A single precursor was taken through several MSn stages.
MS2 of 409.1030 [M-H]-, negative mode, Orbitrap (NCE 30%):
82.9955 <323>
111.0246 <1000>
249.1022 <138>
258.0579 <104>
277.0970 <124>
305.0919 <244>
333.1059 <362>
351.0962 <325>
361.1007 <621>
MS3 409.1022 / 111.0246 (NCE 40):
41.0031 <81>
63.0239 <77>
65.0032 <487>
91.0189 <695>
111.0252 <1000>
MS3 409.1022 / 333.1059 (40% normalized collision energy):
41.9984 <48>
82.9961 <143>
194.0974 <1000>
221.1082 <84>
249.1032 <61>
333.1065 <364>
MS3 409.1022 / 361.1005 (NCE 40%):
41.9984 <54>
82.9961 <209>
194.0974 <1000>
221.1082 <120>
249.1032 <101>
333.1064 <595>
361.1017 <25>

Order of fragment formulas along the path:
C22H18FN2O3S-, minus C13H15FN2O3S gives C9H3-
C22H18FN2O3S-, minus C2HFO2 gives C20H17N2OS-
C22H18FN2O3S-, minus CHFO gives C21H17N2O2S-
{"formula": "C22H19FN2O3S", "smiles": "O=C(COc1ccccc1F)Nc1ccc2c(c1)CN(C(=O)c1cccs1)CC2"}
